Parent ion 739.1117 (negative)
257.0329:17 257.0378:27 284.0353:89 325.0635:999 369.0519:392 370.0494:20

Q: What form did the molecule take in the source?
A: [2M-H]-
Q: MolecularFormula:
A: C16H13F3N2O3S
Q: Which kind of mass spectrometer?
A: Bruker timsTOF Pro 2
Q: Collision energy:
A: 40 eV
Q: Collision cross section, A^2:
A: 256.2
